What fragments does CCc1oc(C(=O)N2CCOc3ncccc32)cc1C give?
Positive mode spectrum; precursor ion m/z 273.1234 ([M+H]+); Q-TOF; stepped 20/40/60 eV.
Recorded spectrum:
77.039 [31] C6H5+, 79.055 [75] C6H7+, 81.070 [87] C6H9+, 94.042 [20] C6H6O+, 122.037 [28] C7H6O2+, 137.061 [999] C8H9O2+, 273.124 [366] C15H17N2O3+
Ion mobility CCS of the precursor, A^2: 164.1
